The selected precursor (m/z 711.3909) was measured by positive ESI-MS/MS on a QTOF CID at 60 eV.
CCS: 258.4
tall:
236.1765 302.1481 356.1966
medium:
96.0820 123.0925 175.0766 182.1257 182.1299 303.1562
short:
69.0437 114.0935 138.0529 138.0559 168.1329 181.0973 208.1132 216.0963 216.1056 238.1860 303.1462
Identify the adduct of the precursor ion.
[2M+H]+
Formula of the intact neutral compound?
C20H25N3O3
Groups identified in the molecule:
amide, alcohol, benzene ring, imidazole
SMILES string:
O=C(NC1CC(Cn2ccnc2)CC1O)c1ccccc1OCC1CC1
Assigned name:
rac-2-(cyclopropylmethoxy)-N-[(1R,2R)-2-hydroxy-4-[(1H-imidazol-1-yl)methyl]cyclopentyl]benzamide
